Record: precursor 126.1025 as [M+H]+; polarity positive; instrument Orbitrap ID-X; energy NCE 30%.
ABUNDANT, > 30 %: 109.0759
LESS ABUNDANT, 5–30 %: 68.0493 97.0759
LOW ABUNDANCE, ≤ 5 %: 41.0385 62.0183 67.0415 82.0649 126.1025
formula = C6H11N3
class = Organic nitrogen compounds > Organonitrogen compounds > Amines
smiles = Cn1cnc(CCN)c1
name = 1-Methylhistamine
